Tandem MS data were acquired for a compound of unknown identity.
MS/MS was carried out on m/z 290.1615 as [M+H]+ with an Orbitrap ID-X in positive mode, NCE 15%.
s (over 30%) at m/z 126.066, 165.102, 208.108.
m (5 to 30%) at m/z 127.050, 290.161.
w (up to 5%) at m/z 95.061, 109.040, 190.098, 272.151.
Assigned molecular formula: C14H19N5O2. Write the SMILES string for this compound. Cn1cnc(C(=O)NCC2(c3cnn(C)c3)CCCO2)c1.
